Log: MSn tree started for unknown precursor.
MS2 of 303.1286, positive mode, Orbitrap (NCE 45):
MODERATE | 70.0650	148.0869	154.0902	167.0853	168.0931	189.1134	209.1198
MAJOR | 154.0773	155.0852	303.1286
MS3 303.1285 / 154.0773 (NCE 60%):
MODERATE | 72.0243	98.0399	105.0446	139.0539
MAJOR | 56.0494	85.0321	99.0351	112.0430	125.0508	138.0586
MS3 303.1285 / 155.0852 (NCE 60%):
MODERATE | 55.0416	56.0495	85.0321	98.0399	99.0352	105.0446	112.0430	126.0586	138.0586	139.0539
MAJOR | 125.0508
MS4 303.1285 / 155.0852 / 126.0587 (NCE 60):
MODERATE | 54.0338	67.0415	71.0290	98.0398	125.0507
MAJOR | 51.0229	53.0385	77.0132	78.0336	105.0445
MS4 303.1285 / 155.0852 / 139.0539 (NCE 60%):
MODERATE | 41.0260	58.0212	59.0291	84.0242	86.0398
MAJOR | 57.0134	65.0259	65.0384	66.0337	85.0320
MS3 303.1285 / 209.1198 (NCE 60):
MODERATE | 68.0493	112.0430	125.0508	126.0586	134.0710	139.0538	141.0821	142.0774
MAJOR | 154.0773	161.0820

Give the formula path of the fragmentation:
C12H20FN4O2S+, minus C5H11NO2S gives C7H9FN3+
C12H20FN4O2S+, minus C2H6O2S gives C10H14FN4+
{"adduct": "[M+H]+", "formula": "C12H19FN4O2S", "smiles": "CCc1ncnc(N2CCC(N(C)S(C)(=O)=O)C2)c1F", "name": "N-[1-(6-ethyl-5-fluoropyrimidin-4-yl)pyrrolidin-3-yl]-N-methylmethanesulfonamide"}
